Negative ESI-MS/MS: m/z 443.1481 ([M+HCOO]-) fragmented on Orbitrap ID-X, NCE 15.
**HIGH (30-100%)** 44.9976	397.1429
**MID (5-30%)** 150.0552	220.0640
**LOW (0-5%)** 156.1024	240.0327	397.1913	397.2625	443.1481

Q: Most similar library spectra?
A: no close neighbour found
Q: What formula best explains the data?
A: C18H26N2O6S
Q: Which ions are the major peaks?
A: 397.1429 C18H25N2O6S-; 220.0640 C8H14NO4S-; 44.9976 CHO2-
Q: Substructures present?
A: ester; amide; methoxy; sulfonamide; benzene ring; piperidine
Q: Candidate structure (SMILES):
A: CCOC(=O)C1CCN(S(=O)(=O)CCNC(=O)c2ccc(OC)cc2)CC1
